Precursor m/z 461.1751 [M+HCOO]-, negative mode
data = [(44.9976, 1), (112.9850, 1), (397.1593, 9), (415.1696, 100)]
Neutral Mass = 416.1770
Candidate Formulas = C22H28N2O4S (-0.2 ppm), C16H34Cl2N4O2S (-2.5 ppm), C23H29FN2S2 (+3.1 ppm), C13H27F2N6O5P (+4.9 ppm); 72 CHNOPSFCl formulas within 5 ppm
Formula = C22H28N2O4S
Neutral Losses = CH2O2 (formic acid from the adduct) to 415.1696
Groups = amide, alcohol, sulfonamide, benzene ring
Smiles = CCN(CC)S(=O)(=O)c1ccc(CNC(=O)C2(O)CCc3ccccc3C2)cc1
Instrument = Orbitrap ID-X
Collision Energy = NCE 15
